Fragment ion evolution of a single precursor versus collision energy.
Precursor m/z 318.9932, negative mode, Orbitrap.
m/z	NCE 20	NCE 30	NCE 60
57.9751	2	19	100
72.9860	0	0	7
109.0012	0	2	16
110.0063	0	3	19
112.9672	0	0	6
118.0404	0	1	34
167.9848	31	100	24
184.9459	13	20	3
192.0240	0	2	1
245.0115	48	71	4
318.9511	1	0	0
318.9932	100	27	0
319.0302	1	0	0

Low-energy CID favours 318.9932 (C10H6F3N4OS2-), whereas high-energy CID favours 57.9751 (CNS-).
{"adduct": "[M-H]-", "fragments": "167.9848 C3HF3N3S-, 110.0063 C5H4NS-, 57.9751 CNS-", "formula": "C10H7F3N4OS2", "smiles": "O=C(CSc1ccccn1)Nc1nnc(C(F)(F)F)s1"}
